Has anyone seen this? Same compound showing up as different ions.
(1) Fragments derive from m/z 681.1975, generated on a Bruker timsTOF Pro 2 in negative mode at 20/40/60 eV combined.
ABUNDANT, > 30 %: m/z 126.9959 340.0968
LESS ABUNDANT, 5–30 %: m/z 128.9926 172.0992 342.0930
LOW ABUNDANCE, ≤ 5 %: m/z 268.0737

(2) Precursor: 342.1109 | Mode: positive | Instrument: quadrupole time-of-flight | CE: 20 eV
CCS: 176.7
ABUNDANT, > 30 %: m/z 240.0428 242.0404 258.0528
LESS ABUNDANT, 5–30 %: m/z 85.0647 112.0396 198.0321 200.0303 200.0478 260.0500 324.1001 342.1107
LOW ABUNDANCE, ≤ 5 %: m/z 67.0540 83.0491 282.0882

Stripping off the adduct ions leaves 341.1024 from 681.1975 as [2M-H]-; 341.1036 from 342.1109 as [M+H]+.
Anyone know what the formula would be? C16H20ClNO5. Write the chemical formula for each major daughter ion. from the [M+H]+ precursor, 258.0528 C11H13ClNO4+, 240.0428 C11H11ClNO3+, 198.0321 C9H9ClNO2+, 112.0396 C5H6NO2+, 85.0647 C5H9O+. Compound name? 3-[2-(2-chlorophenoxy)-N-(oxan-4-yl)acetamido]propanoic acid. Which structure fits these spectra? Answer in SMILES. O=C(O)CCN(C(=O)COc1ccccc1Cl)C1CCOCC1.
